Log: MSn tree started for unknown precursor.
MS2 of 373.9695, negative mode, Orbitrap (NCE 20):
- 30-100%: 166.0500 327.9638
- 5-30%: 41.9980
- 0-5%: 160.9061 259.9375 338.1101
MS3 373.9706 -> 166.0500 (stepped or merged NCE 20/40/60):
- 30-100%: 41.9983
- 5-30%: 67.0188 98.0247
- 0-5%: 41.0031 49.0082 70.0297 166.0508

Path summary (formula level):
C13H13BrNO5S- -(C5H5BrO2S)-> C8H8NO3-
Question: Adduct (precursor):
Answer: [M+HCOO]-
Question: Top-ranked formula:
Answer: C12H12BrNO3S
Question: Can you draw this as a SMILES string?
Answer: CC(O)(CNC(=O)c1cc(Br)cs1)c1ccco1
